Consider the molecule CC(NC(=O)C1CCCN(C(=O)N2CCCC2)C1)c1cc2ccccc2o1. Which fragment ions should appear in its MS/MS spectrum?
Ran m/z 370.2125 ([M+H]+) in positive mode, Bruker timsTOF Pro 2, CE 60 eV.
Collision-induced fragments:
```text
84.081   3 (C5H10N+)
91.055   17 (C7H7+)
98.060   24 (C5H8NO+)
115.055   49 (C9H7+)
117.070   74 (C9H9+)
127.055   12 (C10H7+)
145.065   100 (C10H9O+)
```
